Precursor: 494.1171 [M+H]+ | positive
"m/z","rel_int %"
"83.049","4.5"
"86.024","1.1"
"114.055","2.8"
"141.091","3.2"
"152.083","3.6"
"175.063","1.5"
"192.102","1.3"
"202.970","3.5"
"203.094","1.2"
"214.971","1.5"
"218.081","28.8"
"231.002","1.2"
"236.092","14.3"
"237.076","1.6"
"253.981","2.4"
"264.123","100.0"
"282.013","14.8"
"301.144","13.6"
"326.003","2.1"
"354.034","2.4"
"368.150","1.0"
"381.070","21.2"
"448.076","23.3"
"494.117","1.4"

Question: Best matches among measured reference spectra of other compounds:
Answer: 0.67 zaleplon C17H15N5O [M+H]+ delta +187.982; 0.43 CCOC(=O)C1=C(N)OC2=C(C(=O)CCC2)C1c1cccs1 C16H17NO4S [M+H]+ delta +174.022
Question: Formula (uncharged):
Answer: C23H28BrNO6
Question: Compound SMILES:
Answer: CCOC(=O)C1=C(N)OC2=C(C(=O)CC(C)(C)C2)C1c1cc(Br)c(OC)c(OCC)c1
Question: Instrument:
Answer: Orbitrap ID-X
Question: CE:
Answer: NCE 30%
